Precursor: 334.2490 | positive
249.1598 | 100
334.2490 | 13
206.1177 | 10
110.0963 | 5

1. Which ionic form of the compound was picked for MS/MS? [M+H]+
2. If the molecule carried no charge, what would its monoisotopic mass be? 333.2416
3. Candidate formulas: C19H31N3O2 (+0.3 ppm), C12H31N9S (-1.8 ppm), C14H32ClN7 (+2.9 ppm); 6 CHNOPSFCl formulas within 5 ppm
4. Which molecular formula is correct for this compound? C19H31N3O2
5. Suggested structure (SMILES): C1CCCCN1C1(CNC(=O)c2oc(C)cc2C)CCN(C)CC1
6. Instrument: Orbitrap ID-X
7. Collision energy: NCE 20%
